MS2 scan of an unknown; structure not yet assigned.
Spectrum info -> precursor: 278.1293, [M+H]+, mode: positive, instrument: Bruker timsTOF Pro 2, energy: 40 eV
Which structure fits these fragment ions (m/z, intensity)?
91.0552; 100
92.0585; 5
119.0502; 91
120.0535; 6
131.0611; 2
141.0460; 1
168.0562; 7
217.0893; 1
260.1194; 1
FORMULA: C17H15N3O
NAME: 3-methyl-N-(3-phenyl-1H-pyrazol-4-yl)benzamide
SMILES: Cc1cccc(C(=O)Nc2c[nH]nc2-c2ccccc2)c1
